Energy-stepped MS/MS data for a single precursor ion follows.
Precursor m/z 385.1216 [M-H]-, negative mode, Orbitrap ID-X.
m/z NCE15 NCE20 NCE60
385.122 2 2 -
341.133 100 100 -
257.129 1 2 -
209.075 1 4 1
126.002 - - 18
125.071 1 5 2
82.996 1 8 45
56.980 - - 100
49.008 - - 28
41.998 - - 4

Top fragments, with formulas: 341.133 C19H21N2O2S-, 126.002 C5H4NOS-, 82.996 C4H3S-
Deduce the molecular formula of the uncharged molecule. C20H22N2O4S
SMILES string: c1cc(C(=O)O)sc1C(=O)NC1CCN(C(=O)CCc2ccccc2)CC1
